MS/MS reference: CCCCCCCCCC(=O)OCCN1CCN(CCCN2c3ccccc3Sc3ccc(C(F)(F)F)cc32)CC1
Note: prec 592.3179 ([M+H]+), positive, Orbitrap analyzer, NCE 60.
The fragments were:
57.0696[19.0]
70.0647[39.0]
71.0852[20.0]
81.0694[13.7]
82.0647[15.6]
84.0803[13.8]
95.0851[14.5]
97.0756[71.8]
98.0834[100.0]
98.0958[14.0]
100.0753[18.5]
125.1069[46.6]
143.1175[67.4]
199.1688[94.5]
248.0678[43.3]
280.0399[35.7]
